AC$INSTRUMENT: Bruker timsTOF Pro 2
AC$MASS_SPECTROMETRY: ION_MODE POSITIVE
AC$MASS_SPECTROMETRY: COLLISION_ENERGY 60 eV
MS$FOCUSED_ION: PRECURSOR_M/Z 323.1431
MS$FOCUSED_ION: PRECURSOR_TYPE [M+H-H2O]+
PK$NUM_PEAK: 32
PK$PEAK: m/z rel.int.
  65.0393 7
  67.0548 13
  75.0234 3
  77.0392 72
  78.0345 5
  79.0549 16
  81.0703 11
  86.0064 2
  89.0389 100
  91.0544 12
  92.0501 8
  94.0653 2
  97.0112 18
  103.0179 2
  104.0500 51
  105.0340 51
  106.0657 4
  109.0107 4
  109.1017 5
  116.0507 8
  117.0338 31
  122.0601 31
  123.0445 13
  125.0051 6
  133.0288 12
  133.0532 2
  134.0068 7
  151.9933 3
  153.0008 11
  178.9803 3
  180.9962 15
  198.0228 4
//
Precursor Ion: C16H23N2O3S+
Fragments: 180.9962 C8H5O3S+; 122.0601 C7H8NO+; 117.0338 C8H5O+; 105.0340 C7H5O+; 104.0500 C7H6N+; 89.0389 C7H5+; 79.0549 C6H7+; 77.0392 C6H5+
Diagnostic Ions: 105.0340 = benzoyl, 77.0392 = phenyl
Formula: C16H24N2O4S
Rdbe: 6
Groups: amide; alcohol; sulfonamide; benzene ring
Smiles: Cc1c(C(=O)NCC2(O)CCCCCC2)cccc1S(N)(=O)=O
